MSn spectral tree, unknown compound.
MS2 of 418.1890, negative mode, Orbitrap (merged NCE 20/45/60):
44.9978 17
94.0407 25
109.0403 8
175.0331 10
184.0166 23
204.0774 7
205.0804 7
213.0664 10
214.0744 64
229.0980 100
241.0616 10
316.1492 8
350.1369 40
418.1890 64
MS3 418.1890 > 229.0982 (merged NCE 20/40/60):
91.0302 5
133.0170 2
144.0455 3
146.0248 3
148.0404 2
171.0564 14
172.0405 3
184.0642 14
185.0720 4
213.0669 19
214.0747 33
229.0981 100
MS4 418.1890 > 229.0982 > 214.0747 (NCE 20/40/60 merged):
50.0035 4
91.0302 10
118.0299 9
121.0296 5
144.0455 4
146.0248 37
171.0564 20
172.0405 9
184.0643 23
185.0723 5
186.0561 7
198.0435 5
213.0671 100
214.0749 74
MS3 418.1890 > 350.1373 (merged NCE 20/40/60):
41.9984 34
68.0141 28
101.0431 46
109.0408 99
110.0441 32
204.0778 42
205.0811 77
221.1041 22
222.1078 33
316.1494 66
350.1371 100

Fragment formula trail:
C23H24N5O3- -(C10H11N3O)-> C13H13N2O2- -(CH3)-> C12H10N2O2-
ADDUCT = [M-H]-
FORMULA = C23H25N5O3
SMILES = COc1cc(OC)cc(-c2cccc(NC(=O)C3CCN(c4cnccn4)CC3)n2)c1
